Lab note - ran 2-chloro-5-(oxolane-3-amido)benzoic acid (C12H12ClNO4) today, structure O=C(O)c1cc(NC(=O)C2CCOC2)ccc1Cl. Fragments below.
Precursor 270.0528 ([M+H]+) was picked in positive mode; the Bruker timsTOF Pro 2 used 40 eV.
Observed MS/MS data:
ABUNDANT: 170.0009 [C7H5ClNO2+] 126.0109 [C6H5ClN+] 154.0066 [C7H5ClNO+] 99.0001 134.0241 [C7H4NO2+] 184.0165 [C8H7ClNO2+] 222.0322 [C11H9ClNO2+]. LESS ABUNDANT: 90.0339 [C6H4N+] 179.9851 [C8H3ClNO2+] 154.9902 [C7H4ClO2+] 106.0291 [C6H4NO+] 99.0450 [C5H7O2+] 181.9997 [C8H5ClNO2+] 138.0108 [C7H5ClN+] 71.0497 [C4H7O+].
CCS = 163.1
